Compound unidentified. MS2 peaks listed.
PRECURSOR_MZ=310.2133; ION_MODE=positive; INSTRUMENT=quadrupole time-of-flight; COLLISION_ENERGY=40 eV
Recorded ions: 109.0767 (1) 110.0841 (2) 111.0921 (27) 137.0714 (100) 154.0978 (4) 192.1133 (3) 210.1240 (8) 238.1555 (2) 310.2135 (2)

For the [M+H]+ case the neutral comes to 310.2133 - 1.0073 = 309.2060 Da.
Q: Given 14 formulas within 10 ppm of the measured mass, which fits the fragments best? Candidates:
C16H27N3O3 +2.5 ppm, 100%
C14H32NO4P -2.8 ppm, 80%
C15H32ClNO3 -3.4 ppm, 77%
C14H24FN7 -5.5 ppm, 93%
Under C16H27N3O3, m/z 210.1240 reads as C10H16N3O2+; under C14H24FN7 it has no valid formula.
Going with C16H27N3O3 here - most fragments fit it, +2.5 ppm off, RDBE 5.
With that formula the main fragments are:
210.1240 C10H16N3O2+, loss of C6H12O
154.0978 C7H12N3O+, loss of C9H16O2
137.0714 C7H9N2O+, loss of C9H19NO2
111.0921 C6H11N2+, loss of C10H17NO3
Final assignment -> N-[(3-ethoxy-1-hydroxy-2,2-dimethylcyclobutyl)methyl]-1,3,5-trimethyl-1H-pyrazole-4-carboxamide, C16H27N3O3, CCOC1CC(O)(CNC(=O)c2c(C)nn(C)c2C)C1(C)C
